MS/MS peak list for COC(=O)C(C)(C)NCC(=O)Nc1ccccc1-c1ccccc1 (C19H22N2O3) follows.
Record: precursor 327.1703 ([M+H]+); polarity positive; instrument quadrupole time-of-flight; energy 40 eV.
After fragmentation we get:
70.065 ... 1000 C4H8N+; 73.065 ... 35 C4H9O+; 98.059 ... 37 C5H8NO+; 102.092 ... 981 C5H12NO+; 130.087 ... 121 C6H12NO2+; 170.097 ... 266 C12H12N+; 267.150 ... 70 C17H19N2O+
